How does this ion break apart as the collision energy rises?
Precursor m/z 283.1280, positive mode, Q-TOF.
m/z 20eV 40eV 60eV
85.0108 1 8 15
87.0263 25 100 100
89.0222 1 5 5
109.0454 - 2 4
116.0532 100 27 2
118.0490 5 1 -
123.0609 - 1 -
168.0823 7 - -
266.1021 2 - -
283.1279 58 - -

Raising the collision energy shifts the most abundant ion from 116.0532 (C5H10NS+) to 87.0263 (C4H7S+).
Adduct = [M+H]+
Fragments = 116.0532 C5H10NS+; 87.0263 C4H7S+; 85.0108 C4H5S+
Formula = C14H19FN2OS
Name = 2-[(4-fluorophenyl)methyl]-3-[(thiolan-3-yl)amino]propanamide
Smiles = NC(=O)C(CNC1CCSC1)Cc1ccc(F)cc1
